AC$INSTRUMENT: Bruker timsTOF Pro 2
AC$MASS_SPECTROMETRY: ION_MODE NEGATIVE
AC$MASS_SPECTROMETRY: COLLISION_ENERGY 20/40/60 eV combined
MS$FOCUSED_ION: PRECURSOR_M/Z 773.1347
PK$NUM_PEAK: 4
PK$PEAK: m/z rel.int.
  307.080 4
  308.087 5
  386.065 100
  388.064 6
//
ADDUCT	[2M-H]-
NEUTRAL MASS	387.0711
FORMULA	C18H17N3O3S2
FRAGMENTS	308.087 C17H14N3OS-
SMILES	CS(=O)(=O)Nc1cccc(C(=O)Nc2ccc3nc(C4CC4)sc3c2)c1
